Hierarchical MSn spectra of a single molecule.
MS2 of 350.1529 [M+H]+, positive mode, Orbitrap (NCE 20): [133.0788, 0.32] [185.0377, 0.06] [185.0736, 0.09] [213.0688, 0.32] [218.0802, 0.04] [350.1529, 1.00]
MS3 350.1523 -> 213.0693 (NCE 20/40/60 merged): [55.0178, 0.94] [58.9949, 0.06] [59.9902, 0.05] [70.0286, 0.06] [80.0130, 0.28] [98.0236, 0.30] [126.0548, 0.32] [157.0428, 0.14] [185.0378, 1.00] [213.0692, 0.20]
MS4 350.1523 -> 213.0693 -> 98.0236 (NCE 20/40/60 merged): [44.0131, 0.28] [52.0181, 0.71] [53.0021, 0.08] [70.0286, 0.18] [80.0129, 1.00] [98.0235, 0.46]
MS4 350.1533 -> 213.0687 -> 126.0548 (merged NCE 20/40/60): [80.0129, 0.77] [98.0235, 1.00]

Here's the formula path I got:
C17H24N3O3S+ -(C8H11NO)-> C9H13N2O2S+ -(C5H9NS)-> C4H4NO2+
C17H24N3O3S+ -(C8H11NO)-> C9H13N2O2S+ -(C3H5NS)-> C6H8NO2+
Formula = C17H23N3O3S
Smiles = CCN=C1SC(C(=O)Nc2cccc(OCC)c2)CC(=O)N1CC
